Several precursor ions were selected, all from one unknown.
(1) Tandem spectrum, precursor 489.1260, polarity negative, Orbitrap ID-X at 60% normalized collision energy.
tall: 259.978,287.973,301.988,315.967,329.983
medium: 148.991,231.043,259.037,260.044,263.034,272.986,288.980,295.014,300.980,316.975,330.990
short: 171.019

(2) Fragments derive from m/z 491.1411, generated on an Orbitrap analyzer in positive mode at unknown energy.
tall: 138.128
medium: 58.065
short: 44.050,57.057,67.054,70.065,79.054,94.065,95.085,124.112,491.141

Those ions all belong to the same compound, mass 490.1333 from 489.1260 as [M-H]-; 490.1338 from 491.1411 as [M+H]+.
{"formula": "C24H25Cl2FN4O2", "fragments": "from the [M+H]+ precursor, 138.128 C9H16N+, 95.085 C7H11+, 67.054 C5H7+, 58.065 C3H8N+, 44.050 C2H6N+", "name": "Tesevatinib", "smiles": "c1c(OCC2CC3CN(C)CC3C2)c(OC)cc2c(Nc3ccc(Cl)c(Cl)c3F)ncnc12"}
